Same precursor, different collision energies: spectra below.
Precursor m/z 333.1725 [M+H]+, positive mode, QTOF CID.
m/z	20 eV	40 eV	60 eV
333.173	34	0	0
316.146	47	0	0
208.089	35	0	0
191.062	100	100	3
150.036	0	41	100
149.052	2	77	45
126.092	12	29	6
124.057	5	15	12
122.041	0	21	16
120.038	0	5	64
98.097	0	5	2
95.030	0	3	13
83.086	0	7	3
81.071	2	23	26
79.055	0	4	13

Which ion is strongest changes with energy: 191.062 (C10H8FN2O+) at the low end, 150.036 (C8H5FNO+) at the high end.
MolecularFormula: C17H21FN4O2. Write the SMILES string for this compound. Cc1nc(C(NC(=O)C2CCCC(N)C2)c2ccccc2F)no1. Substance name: 3-amino-N-[(2-fluorophenyl)(5-methyl-1,2,4-oxadiazol-3-yl)methyl]cyclohexane-1-carboxamide.
